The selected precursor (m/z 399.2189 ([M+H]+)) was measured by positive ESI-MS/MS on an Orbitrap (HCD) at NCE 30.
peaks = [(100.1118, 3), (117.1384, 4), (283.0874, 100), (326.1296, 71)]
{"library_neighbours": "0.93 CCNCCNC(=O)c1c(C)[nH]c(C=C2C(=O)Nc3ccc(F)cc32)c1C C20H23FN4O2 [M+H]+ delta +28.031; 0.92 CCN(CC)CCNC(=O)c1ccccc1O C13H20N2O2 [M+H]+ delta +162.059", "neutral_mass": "398.2118", "formula": "C22H27FN4O2", "precursor_ion": "C22H28FN4O2+", "class": "Indoles and derivatives / Indolines", "groups": "amide, lactam, tertiary amine, benzene ring, aryl fluoride", "smiles": "CCN(CC)CCNC(=O)c1c(C)[nH]c(C=C2C(=O)Nc3ccc(F)cc32)c1C", "name": "Sunitinib"}
